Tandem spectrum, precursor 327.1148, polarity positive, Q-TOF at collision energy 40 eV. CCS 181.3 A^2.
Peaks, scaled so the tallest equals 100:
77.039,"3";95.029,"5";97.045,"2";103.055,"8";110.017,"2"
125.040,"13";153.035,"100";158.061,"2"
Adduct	[M+H]+
Formula	C18H15FN2O3
Groups	amide, methoxy, benzene ring, aryl fluoride
Smiles	COc1ccc(C(=O)NCc2ncc(-c3ccccc3)o2)cc1F
